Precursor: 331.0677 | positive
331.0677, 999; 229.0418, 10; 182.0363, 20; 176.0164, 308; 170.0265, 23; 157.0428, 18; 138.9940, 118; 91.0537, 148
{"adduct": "[M+H]+", "formula": "C15H14N4OS2", "precursor_ion": "C15H15N4OS2+", "fragments": "176.0164 C9H6NOS+", "rdbe": "11", "smiles": "Cc1nc2ccc(C(=O)Nc3c4c(nn3C)CSC4)cc2s1", "instrument": "Orbitrap ID-X", "collision_energy": "NCE 20"}
